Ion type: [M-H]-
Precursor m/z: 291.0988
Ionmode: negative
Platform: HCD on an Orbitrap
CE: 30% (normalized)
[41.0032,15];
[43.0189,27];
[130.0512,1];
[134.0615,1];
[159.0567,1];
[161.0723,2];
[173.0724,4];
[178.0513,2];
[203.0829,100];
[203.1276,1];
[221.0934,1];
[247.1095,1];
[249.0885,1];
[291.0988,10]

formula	C14H16N2O5
precursor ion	C14H15N2O5-
smiles	CC(=O)Nc1ccc(C(=O)N2CCOC(C(=O)O)C2)cc1
